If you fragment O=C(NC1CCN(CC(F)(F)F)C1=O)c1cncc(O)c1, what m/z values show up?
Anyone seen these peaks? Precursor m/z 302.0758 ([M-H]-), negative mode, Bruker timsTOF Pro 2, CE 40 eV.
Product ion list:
94.0298: 999 C5H4NO-, 163.0514: 481 C8H7N2O2-, 282.0694: 422 C12H10F2N3O3-, 187.0326: 271 C7H5F2N2O2-, 119.0251: 266 C6H3N2O-, 110.0234: 159 C3H3F3N-, 93.0228: 121, 131.0417: 116 C5H5F2N2-, 147.0206: 105, 262.0631: 100 C12H9FN3O3-,
176.0243: 97, 137.0361: 91 C6H5N2O2-, 190.0396: 72, 148.0276: 67 C7H4N2O2-, 191.0464: 65 C9H7N2O3-, 214.0626: 49 C11H8N3O2-, 78.0156: 41 C2H2F2N-, 175.0523: 40, 113.0145: 30 C7HN2-, 189.0315: 29 C9H5N2O3-
